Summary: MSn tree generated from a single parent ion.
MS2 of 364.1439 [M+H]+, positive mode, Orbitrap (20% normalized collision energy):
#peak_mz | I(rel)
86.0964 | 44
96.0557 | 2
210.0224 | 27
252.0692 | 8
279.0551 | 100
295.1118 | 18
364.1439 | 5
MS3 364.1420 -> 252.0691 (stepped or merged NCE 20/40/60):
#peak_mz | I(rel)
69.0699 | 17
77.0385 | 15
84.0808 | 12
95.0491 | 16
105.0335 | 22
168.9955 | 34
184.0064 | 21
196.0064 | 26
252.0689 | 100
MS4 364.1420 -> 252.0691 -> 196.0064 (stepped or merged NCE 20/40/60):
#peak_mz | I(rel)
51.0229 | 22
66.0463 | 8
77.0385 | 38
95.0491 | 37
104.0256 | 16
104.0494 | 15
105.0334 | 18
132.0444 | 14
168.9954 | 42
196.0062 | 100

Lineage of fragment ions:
C16H22N5O3S+ -(C4H8N4)-> C12H14NO3S+ -(C4H8)-> C8H6NO3S+
{"formula": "C16H21N5O3S", "smiles": "O=C(NCCn1cncn1)c1ccccc1S(=O)(=O)N1CCCCC1"}
